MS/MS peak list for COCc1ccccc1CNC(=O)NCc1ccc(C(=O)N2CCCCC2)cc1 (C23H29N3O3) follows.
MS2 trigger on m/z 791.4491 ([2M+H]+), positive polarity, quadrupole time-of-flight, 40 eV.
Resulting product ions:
strong (>30%): 364.2026 396.2296
medium (5-30%): 120.0812 152.1079 202.1231 219.1494
CCS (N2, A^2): 274.4
